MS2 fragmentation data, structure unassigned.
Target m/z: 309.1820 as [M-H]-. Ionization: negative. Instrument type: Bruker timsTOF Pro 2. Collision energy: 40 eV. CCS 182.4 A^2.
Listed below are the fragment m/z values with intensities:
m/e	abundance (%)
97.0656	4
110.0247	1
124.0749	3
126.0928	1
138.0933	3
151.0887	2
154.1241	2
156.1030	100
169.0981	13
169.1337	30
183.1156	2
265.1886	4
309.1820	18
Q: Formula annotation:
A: C16H26N2O4
Q: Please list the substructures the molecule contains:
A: carboxylic acid, amide, lactam, piperidine
Q: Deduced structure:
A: C1(CCC(=O)O)CCN(C(=O)CN2CCCCCC2=O)CC1
